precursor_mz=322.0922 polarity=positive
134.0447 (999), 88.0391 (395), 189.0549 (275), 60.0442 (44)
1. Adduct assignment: [M+H]+
2. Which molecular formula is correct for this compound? C15H15NO7
3. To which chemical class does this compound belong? Phenylpropanoids and polyketides > Coumarins and derivatives > Hydroxycoumarins
4. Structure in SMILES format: Cc1cc(=O)oc2c(CN(CC(=O)O)CC(=O)O)c(O)ccc12
5. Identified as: Calcein Blue
6. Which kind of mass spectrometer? Orbitrap ID-X
7. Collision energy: 20% (normalized)
